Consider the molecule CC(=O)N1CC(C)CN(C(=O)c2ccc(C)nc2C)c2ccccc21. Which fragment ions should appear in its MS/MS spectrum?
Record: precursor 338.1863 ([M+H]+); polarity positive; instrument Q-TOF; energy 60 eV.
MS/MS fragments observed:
77.0393:285[C6H5+] 79.0550:296[C6H7+] 106.0658:999[C7H8N+] 134.0604:123[C8H8NO+]
